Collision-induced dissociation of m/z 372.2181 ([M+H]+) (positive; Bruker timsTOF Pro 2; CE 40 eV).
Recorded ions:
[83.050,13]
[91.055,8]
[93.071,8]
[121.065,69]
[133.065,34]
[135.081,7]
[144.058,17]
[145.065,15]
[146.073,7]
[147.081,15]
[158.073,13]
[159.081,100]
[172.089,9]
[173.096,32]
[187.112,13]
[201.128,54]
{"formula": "C22H29NO4", "smiles": "c1cc(C2(C(=O)N3CCOC4(CCOC4)C3)CC3(CCC3)C2)ccc1OC"}
